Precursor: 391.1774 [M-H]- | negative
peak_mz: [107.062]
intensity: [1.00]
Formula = C22H24N4O3
Precursor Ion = C22H23N4O3-
Fragments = 107.062 C6H7N2-
Smiles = CCCOc1ccc(Oc2ncccc2CNC(=O)Nc2ccncc2C)cc1
Instrument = Bruker timsTOF Pro 2
Collision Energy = 60 eV
Ccs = 216.6
